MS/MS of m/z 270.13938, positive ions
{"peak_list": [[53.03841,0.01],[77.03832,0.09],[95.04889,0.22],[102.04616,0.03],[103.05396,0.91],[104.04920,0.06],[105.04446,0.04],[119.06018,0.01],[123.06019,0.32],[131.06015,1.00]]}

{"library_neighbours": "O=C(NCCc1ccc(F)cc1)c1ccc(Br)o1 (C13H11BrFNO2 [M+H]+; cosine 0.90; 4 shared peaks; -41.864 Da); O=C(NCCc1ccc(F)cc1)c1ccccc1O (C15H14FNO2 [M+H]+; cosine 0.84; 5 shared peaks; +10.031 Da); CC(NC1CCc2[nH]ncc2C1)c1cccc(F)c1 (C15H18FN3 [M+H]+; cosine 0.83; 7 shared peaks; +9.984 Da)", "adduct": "[M+H]+", "neutral_mass": "269.1328", "candidate_formulas": "C8H20FN5O2S (-0.3 ppm), C16H16FN3 (-2.7 ppm), C11H19N5OS (+4.0 ppm); 8 CHNOPSFCl formulas within 5 ppm", "formula": "C16H16FN3", "fragments": "131.06015 C8H7N2+; 123.06019 C8H8F+; 103.05396 C8H7+", "rdbe": "10", "smiles": "CC(NCc1ccc2cn[nH]c2c1)c1ccccc1F", "instrument": "Orbitrap ID-X", "collision_energy": "NCE 60%"}
